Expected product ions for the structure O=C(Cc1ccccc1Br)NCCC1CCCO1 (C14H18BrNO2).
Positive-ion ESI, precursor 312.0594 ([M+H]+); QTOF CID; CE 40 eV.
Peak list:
            ProductMz  Relative intensity %                   Ion
               79.055                     4                 C6H7+
               81.071                    11                 C6H9+
               99.081                     2               C6H11O+
              116.108                     6              C6H14NO+
              168.965                   100               C7H6Br+
              213.988                     7             C8H9BrNO+
